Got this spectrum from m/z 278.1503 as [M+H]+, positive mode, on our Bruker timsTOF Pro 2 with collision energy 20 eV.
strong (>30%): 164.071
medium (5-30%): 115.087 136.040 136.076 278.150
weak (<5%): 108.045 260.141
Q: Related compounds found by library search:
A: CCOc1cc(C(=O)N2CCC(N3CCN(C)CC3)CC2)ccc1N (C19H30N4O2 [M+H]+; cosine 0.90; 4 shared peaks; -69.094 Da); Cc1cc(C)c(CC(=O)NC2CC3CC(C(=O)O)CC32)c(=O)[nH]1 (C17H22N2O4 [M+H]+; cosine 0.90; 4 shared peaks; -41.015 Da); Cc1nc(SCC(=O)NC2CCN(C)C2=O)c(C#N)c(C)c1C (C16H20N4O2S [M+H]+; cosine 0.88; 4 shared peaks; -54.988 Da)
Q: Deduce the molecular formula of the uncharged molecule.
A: C14H19N3O3
Q: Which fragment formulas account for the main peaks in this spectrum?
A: 164.071 C9H10NO2+; 136.076 C8H10NO+; 136.040 C7H6NO2+; 115.087 C5H11N2O+
Q: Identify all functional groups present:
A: amide; lactam; pyridine
Q: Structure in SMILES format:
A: CCOc1cccc(CC(=O)NC2CCCNC2=O)n1
